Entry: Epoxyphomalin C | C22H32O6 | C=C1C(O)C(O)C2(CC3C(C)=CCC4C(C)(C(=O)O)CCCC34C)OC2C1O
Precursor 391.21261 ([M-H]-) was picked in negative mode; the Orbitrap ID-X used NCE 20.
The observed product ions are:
275.16379 9
333.16916 7
355.19000 13
373.20029 7
391.21066 100
